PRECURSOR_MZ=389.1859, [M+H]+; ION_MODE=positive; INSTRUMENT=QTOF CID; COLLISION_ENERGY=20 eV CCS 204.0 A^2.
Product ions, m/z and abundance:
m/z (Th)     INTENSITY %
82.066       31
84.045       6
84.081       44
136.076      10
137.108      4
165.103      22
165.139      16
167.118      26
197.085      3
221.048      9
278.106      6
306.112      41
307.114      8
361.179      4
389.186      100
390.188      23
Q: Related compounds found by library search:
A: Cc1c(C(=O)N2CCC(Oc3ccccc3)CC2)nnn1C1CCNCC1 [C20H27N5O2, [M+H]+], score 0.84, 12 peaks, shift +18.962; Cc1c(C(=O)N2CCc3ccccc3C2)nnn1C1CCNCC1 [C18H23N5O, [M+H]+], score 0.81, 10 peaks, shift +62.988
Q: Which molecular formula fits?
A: C19H25ClN6O
Q: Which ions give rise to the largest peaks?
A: 306.112 C14H17ClN5O+, 221.048 C11H10ClN2O+, 84.081 C5H10N+, 84.045 C4H6NO+, 82.066 C5H8N+
Q: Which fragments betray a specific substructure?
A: 84.081 = tetrahydropyridinium (piperidine type)
Q: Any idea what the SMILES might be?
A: Cc1c(C(=O)N2CCN(c3ccc(Cl)cc3)CC2)nnn1C1CCNCC1
